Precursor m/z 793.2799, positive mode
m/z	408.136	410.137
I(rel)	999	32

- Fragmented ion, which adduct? [2M+Na]+
- Elemental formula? C20H23N3O3S
- Instrument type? Bruker timsTOF Pro 2
- Collision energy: 60 eV
- CCS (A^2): 262.2
